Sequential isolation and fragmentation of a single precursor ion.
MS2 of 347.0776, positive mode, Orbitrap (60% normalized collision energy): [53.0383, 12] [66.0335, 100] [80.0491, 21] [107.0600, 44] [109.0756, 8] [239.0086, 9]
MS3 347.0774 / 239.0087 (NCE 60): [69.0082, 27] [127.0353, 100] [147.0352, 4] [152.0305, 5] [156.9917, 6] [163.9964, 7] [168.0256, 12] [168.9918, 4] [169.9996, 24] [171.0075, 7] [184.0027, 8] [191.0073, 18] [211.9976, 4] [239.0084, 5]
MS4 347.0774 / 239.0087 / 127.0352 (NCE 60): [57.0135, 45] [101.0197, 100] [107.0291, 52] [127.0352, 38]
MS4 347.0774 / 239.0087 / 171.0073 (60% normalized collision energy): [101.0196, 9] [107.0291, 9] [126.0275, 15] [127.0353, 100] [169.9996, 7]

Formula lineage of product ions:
C16H13F2N4OS+, minus C6H8N2 gives C10H5F2N2OS+
adduct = [M+H]+
formula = C16H12F2N4OS
smiles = Cc1ncnc(C(=O)Nc2nc(-c3ccc(F)cc3F)cs2)c1C
